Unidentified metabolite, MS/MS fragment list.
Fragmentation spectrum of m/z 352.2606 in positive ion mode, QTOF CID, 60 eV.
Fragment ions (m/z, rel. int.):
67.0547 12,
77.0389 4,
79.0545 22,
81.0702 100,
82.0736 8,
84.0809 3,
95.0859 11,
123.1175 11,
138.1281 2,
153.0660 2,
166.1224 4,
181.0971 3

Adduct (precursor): [M+H]+. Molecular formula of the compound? C19H33N3O3. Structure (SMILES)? COCCC(=O)N1CCC(NC(=O)N2C(C)CC3CCCCC32)CC1.
